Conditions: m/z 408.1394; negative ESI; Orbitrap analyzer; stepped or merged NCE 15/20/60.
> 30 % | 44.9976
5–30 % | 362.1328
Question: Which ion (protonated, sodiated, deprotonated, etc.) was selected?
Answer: [M+HCOO]-
Question: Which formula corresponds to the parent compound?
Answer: C21H21N3OS
Question: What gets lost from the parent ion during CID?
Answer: CH2O2 (formic acid from the adduct) to 362.1328
Question: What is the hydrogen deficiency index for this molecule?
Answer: 13
Question: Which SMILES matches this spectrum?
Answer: CCC(C(=O)Nc1cccc(-c2cn3c(n2)SCC3)c1)c1ccccc1
